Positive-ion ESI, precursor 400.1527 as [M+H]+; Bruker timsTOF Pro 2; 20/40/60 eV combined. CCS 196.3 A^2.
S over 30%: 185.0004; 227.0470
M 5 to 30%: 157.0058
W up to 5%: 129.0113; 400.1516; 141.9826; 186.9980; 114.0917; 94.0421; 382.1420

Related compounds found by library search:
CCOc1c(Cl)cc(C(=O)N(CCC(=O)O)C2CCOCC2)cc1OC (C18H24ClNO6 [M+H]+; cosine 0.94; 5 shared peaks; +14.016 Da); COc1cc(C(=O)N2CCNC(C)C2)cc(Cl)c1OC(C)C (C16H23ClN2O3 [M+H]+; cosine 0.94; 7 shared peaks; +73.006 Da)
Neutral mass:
399.1449
Formula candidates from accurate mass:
C19H26ClNO6 (+1.4 ppm), C13H27ClFN7S2 (+3.1 ppm), C16H25F4N3S2 (+7.1 ppm), C14H22FN9S2 (+7.7 ppm), C15H28ClFN3O4P (-9.0 ppm); 124 CHNOPSFCl formulas within 10 ppm
Proposed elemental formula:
C19H26ClNO6
Give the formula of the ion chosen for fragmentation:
C19H27ClNO6+
Peak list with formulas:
227.0470 C11H12ClO3+, 185.0004 C8H6ClO3+, 157.0058 C7H6ClO2+, 129.0113 C6H6ClO+
Assigned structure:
COc1cc(C(=O)N(CCC(=O)O)C2CCOCC2)cc(Cl)c1OC(C)C
Proper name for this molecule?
3-{1-[3-chloro-5-methoxy-4-(propan-2-yloxy)phenyl]-N-(oxan-4-yl)formamido}propanoic acid
